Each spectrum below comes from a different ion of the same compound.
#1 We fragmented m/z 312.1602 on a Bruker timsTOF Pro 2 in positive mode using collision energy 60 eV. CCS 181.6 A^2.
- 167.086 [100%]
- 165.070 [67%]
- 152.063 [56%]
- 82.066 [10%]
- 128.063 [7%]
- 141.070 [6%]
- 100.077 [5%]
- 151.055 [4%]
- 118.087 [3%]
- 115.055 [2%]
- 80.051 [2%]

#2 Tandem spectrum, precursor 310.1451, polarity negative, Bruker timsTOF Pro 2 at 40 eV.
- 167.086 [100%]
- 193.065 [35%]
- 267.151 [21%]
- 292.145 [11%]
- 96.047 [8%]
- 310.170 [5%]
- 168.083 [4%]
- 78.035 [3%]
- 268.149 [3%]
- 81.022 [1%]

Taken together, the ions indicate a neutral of 311.1529 from 312.1602 as [M+H]+, 311.1524 from 310.1451 as [M-H]-.
Suggest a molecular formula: C19H21NO3. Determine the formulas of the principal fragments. from the [M-H]- precursor, 193.065 C14H9O-, 168.083 C12H10N-, 167.086 C13H11-, 96.047 C5H6NO-, 78.035 C5H4N-. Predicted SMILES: O=C(Cc1ccc(-c2ccccc2)cc1)N1CC(O)CC1CO.
